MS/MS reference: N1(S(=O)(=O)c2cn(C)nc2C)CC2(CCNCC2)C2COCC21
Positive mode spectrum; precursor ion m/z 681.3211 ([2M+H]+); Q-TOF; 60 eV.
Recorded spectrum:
m/z|int|Annotation
341.1645|100|C15H25N4O3S+
159.0222|4|C5H7N2O2S+
108.0814|3|C7H10N+
181.1321|2|C10H17N2O+
CCS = 262.6
